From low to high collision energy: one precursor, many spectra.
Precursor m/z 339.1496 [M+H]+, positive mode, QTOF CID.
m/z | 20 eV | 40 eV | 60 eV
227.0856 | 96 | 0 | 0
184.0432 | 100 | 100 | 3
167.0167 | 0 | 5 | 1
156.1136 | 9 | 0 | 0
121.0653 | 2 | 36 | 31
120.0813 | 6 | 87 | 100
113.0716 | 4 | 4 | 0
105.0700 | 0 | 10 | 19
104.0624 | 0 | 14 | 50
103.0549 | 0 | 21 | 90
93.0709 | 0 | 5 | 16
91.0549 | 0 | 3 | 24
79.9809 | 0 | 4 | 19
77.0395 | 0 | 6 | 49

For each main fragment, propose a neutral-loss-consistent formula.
227.0856 C10H15N2O2S+; 184.0432 C8H10NO2S+; 105.0700 C8H9+; 104.0624 C8H8+; 103.0549 C8H7+; 91.0549 C7H7+; 79.9809 H2NO2S+; 77.0395 C6H5+
Molecular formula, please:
C15H22N4O3S
Any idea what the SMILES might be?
c1(CN(C)C(C)c2ccc(S(N)(=O)=O)cc2)nc(CCC)no1
